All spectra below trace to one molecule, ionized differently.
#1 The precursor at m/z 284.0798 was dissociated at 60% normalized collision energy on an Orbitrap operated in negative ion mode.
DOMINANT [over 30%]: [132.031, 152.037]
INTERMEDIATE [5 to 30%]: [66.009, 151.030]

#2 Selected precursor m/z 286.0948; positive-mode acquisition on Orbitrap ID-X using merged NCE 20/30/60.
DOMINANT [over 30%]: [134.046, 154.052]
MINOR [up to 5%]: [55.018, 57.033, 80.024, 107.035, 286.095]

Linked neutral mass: 285.0871 from 284.0798 as [M-H]-, 285.0875 from 286.0948 as [M+H]+
formula: C10H12FN5O4
fragments: from the [M-H]- precursor, 152.037 C5H3FN5-, 132.031 C5H2N5-
name: Fludarabine
smiles: OCC1OC(n2cnc3c(N)nc(F)nc32)C(O)C1O
